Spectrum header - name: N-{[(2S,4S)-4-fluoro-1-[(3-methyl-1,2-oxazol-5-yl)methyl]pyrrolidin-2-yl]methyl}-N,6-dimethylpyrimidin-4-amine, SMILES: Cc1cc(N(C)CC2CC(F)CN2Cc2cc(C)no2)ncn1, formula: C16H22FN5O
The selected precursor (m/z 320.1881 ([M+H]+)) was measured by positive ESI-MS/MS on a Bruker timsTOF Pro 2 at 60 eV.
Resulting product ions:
68.0509, 5 (C4H6N+) / 80.0503, 7 / 82.0667, 5 (C5H8N+) / 94.0535, 6 / 94.0662, 17 / 96.0453, 100 (C5H6NO+) / 102.0724, 6 (C5H9FN+) / 106.0662, 6 / 108.0815, 6 / 114.0721, 27 (C6H9FN+) / 118.0659, 5 / 122.0725, 21 / 124.0877, 6 / 126.0723, 4 (C7H9FN+) / 138.1036, 17 / 148.0877, 28
Collision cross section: 165.9
